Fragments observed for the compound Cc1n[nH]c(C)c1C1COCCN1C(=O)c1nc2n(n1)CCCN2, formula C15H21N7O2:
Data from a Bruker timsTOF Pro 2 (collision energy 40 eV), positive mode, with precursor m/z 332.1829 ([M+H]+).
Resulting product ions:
LOW ABUNDANCE, <5% at m/z 123.0302 [C4H3N4O+],138.0908 [C8H12NO+],169.0727 [C6H9N4O2+].
LESS ABUNDANT, 5-30% at m/z 122.0466 [C4H4N5+],139.0869 [C7H11N2O+],236.1146 [C10H14N5O2+].
ABUNDANT, >30% at m/z 150.0779 [C6H8N5+],151.0618 [C6H7N4O+],194.1040 [C8H12N5O+].
